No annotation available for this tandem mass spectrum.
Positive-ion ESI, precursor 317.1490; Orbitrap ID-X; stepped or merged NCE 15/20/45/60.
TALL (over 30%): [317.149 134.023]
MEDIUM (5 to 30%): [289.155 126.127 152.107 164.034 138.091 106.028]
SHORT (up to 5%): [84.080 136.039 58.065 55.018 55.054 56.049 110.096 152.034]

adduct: [M+H]+
neutral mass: 316.1423
neutral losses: CO (carbon monoxide) to 289.155
diagnostic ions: 84.080 = tetrahydropyridinium (piperidine type)
formula: C17H20N2O4
rdbe: 9
smiles: c1(N2C(=O)CC(N3CCC(C)CC3)C2=O)ccc2c(c1)OCO2
